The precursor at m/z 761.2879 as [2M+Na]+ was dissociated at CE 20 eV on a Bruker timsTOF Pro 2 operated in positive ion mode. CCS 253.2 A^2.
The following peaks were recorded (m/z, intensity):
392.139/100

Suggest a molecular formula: C20H20FN3O3.
